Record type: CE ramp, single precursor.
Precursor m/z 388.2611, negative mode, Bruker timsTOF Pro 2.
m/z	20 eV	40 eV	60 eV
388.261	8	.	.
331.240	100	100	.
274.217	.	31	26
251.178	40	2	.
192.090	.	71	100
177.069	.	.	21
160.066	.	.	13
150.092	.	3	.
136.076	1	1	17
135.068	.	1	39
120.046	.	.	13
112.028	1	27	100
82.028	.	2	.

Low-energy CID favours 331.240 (C20H31N2O2-), whereas high-energy CID favours 112.028 (C4H4N2O2-).
What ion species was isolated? [M-H]-. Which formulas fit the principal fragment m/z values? 331.240 C20H31N2O2-, 251.178 C14H23N2O2-, 192.090 C10H12N2O2-, 136.076 C8H10NO-, 135.068 C8H9NO-, 120.046 C7H6NO-, 112.028 C4H4N2O2-. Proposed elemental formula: C22H35N3O3. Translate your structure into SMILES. C1CC(C(C)C)CCC1CN(CC(=O)NC)C(=O)c1cc(CC)c(=O)n(C)c1.
